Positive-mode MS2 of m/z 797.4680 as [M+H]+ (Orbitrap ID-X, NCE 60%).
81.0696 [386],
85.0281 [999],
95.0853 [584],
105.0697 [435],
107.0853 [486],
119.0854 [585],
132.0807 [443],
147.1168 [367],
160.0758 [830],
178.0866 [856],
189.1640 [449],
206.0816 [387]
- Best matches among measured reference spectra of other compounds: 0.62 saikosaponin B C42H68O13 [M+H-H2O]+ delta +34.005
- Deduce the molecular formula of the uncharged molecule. C42H68O14
- Precursor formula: C42H69O14+
- Natural-product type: Terpenoids / Triterpenoids / Oleanane triterpenoids
- Substructure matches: carboxylic acid, alcohol, glycoside
- Common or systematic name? (3beta,5xi,9xi)-3-{[2-O-(beta-D-Glucopyranosyl)-beta-D-glucopyranosyl]oxy}-23-hydroxyolean-12-en-28-oic acid
- Candidate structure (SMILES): CC1(C)CCC2(C(=O)O)CCC3(C)C(=CCC4C5(C)CCC(OC6OC(CO)C(O)C(O)C6OC6OC(CO)C(O)C(O)C6O)C(C)(CO)C5CCC43C)C2C1
